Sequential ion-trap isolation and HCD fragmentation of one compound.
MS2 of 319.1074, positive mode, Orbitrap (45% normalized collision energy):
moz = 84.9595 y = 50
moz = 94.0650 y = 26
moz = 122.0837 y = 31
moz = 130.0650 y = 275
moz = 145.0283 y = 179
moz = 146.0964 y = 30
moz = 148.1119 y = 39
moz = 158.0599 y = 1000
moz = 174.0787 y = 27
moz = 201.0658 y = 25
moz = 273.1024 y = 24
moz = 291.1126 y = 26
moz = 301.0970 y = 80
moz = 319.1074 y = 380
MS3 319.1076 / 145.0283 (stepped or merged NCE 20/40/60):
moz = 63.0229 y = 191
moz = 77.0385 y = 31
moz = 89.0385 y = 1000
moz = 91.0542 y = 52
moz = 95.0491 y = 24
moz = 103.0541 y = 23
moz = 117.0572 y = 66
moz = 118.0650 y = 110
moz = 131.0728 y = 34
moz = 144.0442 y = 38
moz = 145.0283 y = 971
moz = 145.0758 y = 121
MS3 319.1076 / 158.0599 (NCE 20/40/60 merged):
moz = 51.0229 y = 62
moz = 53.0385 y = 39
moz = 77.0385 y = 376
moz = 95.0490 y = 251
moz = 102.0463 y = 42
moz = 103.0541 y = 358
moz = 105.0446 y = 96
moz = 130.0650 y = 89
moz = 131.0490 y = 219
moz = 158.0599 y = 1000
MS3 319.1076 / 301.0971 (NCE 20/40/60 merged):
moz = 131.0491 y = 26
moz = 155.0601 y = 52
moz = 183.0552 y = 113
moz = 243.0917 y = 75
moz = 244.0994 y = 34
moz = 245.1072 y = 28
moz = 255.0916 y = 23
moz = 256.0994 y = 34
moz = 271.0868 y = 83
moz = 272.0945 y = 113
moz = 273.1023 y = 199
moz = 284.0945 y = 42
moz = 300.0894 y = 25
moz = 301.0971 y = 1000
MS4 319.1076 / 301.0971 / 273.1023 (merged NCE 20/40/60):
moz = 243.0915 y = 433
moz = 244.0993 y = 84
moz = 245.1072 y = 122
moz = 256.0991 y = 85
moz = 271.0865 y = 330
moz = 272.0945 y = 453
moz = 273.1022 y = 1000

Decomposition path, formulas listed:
C19H15N2O3+, minus C10H10N2O gives C9H5O2+
C19H15N2O3+, minus C9H7NO2 gives C10H8NO+
C19H15N2O3+, minus H2O gives C19H13N2O2+, minus CO gives C18H13N2O+
{"adduct": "[M+H]+", "formula": "C19H14N2O3", "smiles": "O=C(NCc1ccc(-c2ccco2)nc1)c1cc2ccccc2o1"}
